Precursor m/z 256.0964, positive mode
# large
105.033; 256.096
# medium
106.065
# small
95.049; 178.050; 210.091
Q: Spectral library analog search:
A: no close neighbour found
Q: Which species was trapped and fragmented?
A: [M+H]+
Q: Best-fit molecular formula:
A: C15H13NO3
Q: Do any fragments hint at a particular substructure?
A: 105.033 = benzoyl
Q: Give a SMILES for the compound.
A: C1(C(=O)O)CCn2c(C(=O)c3ccccc3)ccc21
Q: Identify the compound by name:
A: Ketorolac
Q: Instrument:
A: Orbitrap ID-X
Q: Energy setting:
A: 20% (normalized)
